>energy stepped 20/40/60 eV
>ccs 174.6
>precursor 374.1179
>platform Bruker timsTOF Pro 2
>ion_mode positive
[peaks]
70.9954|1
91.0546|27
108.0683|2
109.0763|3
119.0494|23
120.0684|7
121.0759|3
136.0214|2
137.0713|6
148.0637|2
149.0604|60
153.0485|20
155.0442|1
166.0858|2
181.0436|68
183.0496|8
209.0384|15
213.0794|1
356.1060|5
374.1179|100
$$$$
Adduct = [M+H]+
Precursor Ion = C18H20N3O4S+
Neutral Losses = H2O (water) to 356.1060
Diagnostic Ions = 91.0546 = benzyl/tropylium
Formula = C18H19N3O4S
Groups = amide; lactam; benzene ring; thiazole
Smiles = O=C(Cc1csc(N2CCCC2=O)n1)NCCc1ccc2c(c1)OCO2
Name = N-[2-(1,3-dioxaindan-5-yl)ethyl]-2-[2-(2-oxopyrrolidin-1-yl)-1,3-thiazol-4-yl]acetamide
